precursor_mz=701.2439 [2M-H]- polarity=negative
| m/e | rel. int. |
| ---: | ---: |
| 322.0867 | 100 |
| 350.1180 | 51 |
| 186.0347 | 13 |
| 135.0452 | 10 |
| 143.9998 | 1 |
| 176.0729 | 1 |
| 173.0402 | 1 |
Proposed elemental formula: C16H21N3O4S
Proposed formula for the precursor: C32H41N6O8S2-
Calc. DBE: 8
Putative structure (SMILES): CCn1cc(S(=O)(=O)N2CCOC(c3cccc(O)c3)C2)nc1C
Which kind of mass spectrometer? Bruker timsTOF Pro 2
Collision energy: 60 eV
Collision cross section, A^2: 247.1
